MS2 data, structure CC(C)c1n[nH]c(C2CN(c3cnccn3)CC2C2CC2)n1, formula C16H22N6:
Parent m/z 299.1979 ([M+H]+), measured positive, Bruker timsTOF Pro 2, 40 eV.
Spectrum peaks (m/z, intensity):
{108.0563=43%;112.0875=29%;124.0871=15%;125.0949=11%;138.1035=45%;146.0721=65%;150.1033=90%;162.1030=24%;176.1187=23%;177.1244=13%;188.1191=43%;192.1504=100%;204.1505=20%}
